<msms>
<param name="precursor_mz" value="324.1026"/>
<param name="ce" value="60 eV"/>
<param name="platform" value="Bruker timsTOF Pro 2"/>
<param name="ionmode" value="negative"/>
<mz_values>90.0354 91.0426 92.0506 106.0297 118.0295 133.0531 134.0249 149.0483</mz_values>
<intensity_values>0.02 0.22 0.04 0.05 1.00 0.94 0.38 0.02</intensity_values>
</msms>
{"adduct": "[M-H]-", "neutral_mass": "325.1096", "formula": "C14H19N3O4S", "smiles": "N(C(C)=O)c1ccc(S(=O)(=O)N(CCC#N)CCOC)cc1", "name": "N-{4-[(2-cyanoethyl)(2-methoxyethyl)sulfamoyl]phenyl}acetamide"}
